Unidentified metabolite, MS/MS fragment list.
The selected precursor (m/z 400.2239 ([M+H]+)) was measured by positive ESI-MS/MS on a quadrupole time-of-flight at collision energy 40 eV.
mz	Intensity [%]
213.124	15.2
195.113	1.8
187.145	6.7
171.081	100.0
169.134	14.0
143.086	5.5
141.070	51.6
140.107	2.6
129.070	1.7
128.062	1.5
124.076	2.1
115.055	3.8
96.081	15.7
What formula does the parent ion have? C22H30N3O4+. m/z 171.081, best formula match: C12H11O+. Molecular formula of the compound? C22H29N3O4. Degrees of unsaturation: 10. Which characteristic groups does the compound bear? amide, alcohol, methoxy, urea, benzene ring, piperidine. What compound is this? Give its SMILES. COc1ccc2ccccc2c1CNC(=O)N1CCCC(O)(CC(=O)N(C)C)C1.
